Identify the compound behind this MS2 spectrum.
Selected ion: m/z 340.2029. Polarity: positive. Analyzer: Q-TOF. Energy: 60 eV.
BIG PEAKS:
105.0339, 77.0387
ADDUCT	[M+H]+
FORMULA	C20H25N3O2
GROUPS	amide, nitrile, benzene ring, pyrrolidine
SMILES	C1C(C(=O)NCC2(C#N)CCCCC2)CCN1C(=O)c1ccccc1
NAME	1-benzoyl-N-[(1-cyanocyclohexyl)methyl]pyrrolidine-3-carboxamide
